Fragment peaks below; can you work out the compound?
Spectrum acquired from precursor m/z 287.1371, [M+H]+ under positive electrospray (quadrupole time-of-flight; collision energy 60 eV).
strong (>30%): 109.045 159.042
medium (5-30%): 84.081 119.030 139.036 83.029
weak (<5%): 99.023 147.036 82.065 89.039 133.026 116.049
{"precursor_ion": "C14H18F3N2O+", "fragments": "159.042 C8H6F3+, 119.030 C8H4F+, 109.045 C7H6F+, 99.023 C8H3+, 84.081 C5H10N+", "formula": "C14H17F3N2O", "smiles": "c1(C(F)(F)F)ccccc1CNC1CCCCNC1=O", "name": "3-({[2-(trifluoromethyl)phenyl]methyl}amino)azepan-2-one"}
